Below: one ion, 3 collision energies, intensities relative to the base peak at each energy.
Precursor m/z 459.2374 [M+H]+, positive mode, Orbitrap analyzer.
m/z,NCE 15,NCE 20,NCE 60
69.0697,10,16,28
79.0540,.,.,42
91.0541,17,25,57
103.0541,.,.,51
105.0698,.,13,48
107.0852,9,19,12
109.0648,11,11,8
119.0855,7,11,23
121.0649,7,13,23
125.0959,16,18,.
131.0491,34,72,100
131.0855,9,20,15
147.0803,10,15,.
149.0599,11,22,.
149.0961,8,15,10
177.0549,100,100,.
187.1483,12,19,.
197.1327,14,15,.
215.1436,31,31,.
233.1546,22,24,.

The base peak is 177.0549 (C10H9O3+) when the collision energy is low and 131.0491 (C9H7O+) when it is high.
fragments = 233.1546 C15H21O2+; 215.1436 C15H19O+; 197.1327 C15H17+; 187.1483 C14H19+; 177.0549 C10H9O3+; 149.0961 C10H13O+; 149.0599 C9H9O2+; 147.0803 C10H11O+
formula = C26H34O7
class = Fatty acids and conjugates
name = fumagillin
smiles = COC1C(OC(=O)C=CC=CC=CC=CC(=O)O)CCC2(CO2)C1C1(C)OC1CC=C(C)C
reported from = Aspergillus fumigatus, Aspergillus terreus
